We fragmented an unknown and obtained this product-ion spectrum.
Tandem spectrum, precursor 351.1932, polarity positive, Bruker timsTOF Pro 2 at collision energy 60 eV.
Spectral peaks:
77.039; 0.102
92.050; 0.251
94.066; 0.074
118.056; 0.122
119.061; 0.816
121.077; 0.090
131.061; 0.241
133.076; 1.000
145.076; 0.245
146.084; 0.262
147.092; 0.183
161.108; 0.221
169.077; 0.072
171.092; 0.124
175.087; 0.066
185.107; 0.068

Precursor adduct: [M+H]+
Provide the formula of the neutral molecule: C19H22N6O
Structure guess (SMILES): OC1CCN(c2ccccc2NCc2nnnn2-c2ccccc2)CC1
